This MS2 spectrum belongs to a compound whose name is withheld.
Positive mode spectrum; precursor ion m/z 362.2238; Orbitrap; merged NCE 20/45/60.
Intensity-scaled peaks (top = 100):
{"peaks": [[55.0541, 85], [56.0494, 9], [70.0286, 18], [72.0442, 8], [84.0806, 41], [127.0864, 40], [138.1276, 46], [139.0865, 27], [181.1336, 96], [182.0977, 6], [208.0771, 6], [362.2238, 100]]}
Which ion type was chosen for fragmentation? [M+H]+
Exact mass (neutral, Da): 361.2166
Annotated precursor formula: C20H29FN3O2+
m/z 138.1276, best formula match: C9H16N+
Are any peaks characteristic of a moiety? 84.0806 = tetrahydropyridinium (piperidine type)
So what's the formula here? C20H28FN3O2
Predicted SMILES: O=C(NC1CCN(CC2CC2)CC1)N1CCOC(c2cccc(F)c2)C1
